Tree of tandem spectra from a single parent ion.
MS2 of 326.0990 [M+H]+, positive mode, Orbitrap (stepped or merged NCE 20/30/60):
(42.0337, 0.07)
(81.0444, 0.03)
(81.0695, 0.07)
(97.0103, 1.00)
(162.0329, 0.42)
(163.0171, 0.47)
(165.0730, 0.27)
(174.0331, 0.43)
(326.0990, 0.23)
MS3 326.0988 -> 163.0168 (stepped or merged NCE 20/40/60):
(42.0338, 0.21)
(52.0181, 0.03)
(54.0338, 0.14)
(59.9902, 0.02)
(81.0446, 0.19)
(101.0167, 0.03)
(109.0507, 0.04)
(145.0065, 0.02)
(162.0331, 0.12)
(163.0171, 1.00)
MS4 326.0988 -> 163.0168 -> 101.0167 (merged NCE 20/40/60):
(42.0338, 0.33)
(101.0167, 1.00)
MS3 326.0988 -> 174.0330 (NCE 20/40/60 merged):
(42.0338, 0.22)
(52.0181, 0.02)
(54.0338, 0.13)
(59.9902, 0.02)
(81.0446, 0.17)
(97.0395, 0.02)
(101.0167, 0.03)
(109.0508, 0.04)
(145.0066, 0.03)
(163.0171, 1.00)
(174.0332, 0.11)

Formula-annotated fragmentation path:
C14H20N3O2S2+ -(C9H12S)-> C5H8N3O2S+
Neutral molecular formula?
C14H19N3O2S2
Structure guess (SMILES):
Cn1cnc(S(=O)(=O)NCC2(c3cccs3)CCCC2)c1
